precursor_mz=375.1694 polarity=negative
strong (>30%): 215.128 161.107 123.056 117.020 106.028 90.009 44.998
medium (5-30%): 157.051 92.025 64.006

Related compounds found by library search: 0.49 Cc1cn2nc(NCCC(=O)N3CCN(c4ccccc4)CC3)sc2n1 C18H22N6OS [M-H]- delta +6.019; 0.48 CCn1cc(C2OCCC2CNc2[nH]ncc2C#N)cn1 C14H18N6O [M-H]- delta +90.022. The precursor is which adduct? [M+Cl]-. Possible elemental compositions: C20H33ClS (+2.5 ppm), C14H29FN2O6 (-2.8 ppm), C18H24N6O (-3.4 ppm), C18H29FN2OS (+4.5 ppm), C16H33ClO5 (-4.9 ppm); 18 CHNOPSFCl formulas within 5 ppm. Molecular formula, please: C18H24N6O. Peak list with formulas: 215.128 C12H15N4-; 117.020 C5HN4-; 106.028 C4H2N4-. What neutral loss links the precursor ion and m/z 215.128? C6H9ClN2O. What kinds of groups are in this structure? amide; nitrile; pyrazole; pyrimidine. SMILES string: CCCC(CCC)C(=O)Nc1c(C#N)cnn1-c1nc(C)cc(C)n1. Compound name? N-[1-(4,6-dimethylpyrimidin-2-yl)-4-cyanopyrazol-5-yl]-2-propylpentanamide. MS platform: Orbitrap ID-X. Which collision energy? NCE 60%.
